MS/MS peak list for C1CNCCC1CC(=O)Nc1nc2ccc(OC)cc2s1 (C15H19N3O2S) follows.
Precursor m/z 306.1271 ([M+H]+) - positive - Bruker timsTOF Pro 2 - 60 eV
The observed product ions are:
181.043(18)
166.020(81)
138.026(43)
126.093(6)
111.014(8)
83.050(7)
82.066(100)
80.051(6)
Collision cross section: 175.3
